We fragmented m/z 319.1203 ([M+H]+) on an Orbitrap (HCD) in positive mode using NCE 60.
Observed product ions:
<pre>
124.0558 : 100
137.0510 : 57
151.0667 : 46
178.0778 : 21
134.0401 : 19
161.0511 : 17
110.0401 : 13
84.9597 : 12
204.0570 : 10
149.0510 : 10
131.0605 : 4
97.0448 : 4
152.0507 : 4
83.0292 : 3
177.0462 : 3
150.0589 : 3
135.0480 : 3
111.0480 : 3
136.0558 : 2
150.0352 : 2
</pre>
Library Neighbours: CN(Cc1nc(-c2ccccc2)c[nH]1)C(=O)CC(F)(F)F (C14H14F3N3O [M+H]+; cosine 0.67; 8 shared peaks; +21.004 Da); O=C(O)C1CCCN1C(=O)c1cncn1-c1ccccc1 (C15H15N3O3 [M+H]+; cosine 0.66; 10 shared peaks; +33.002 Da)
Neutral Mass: 318.1128
Formula: C15H15FN4O3
Fragments: 204.0570 C10H7FN3O+; 178.0778 C9H9FN3+; 161.0511 C9H6FN2+; 97.0448 C6H6F+
Smiles: O=C(Nc1ccnn1-c1ccc(F)cc1)NC1CC(C(=O)O)C1
